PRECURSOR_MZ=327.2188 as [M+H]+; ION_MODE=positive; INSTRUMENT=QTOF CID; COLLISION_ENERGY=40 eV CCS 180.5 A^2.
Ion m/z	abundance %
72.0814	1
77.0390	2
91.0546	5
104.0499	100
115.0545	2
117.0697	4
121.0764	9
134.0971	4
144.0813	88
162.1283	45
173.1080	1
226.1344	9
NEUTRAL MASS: 326.2107
CANDIDATE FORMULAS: C19H26N4O (+2.6 ppm), C15H31FO6 (+3.2 ppm), C13H28F2N4O3 (-4.4 ppm), C13H31ClN4O3 (+9.4 ppm); 20 CHNOPSFCl formulas within 10 ppm
FORMULA: C19H26N4O
RDBE: 9
SMILES: CCN(CC)C(=O)C(c1ccccc1)N1CC(n2cc(C)cn2)C1
